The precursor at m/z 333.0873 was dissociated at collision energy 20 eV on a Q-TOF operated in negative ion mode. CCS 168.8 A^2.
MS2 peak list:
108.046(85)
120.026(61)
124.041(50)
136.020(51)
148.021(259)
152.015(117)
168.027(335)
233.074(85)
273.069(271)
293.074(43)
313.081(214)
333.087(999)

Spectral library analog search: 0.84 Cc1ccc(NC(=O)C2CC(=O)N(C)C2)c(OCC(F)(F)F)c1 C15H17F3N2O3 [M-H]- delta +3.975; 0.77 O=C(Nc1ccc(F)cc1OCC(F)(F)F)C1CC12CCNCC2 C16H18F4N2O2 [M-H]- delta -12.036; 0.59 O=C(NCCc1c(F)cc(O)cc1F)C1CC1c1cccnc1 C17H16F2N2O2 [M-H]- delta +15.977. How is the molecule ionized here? [M-H]-. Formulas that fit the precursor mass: C9H20F2N4O3S2 (+0.3 ppm), C14H14F4N2O3 (+1.6 ppm), C22H13F3 (-7.1 ppm), C10H10F4N8O (+9.6 ppm); 90 CHNOPSFCl formulas within 10 ppm. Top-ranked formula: C14H14F4N2O3. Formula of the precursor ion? C14H13F4N2O3-. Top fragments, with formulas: 273.069 C14H10FN2O3-, 168.027 C8H4F2NO-, 148.021 C8H3FNO-. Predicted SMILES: O=C1CCCC(C(=O)Nc2ccc(F)cc2OCC(F)(F)F)N1. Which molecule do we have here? (2R)-N-[4-fluoro-2-(2,2,2-trifluoroethoxy)phenyl]-6-oxopiperidine-2-carboxamide.
